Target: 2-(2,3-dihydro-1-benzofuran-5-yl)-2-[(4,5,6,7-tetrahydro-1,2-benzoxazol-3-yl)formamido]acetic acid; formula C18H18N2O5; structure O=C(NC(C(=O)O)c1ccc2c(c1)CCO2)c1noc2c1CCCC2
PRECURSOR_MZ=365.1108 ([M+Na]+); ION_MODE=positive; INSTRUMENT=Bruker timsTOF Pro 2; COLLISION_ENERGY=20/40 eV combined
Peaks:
strong (>30%): 199.0376
medium (5-30%): 171.0399 189.0642 245.0554 365.1096
weak (<5%): 176.0937 177.1000 199.0883 213.0718
Ion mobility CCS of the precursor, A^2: 196.7
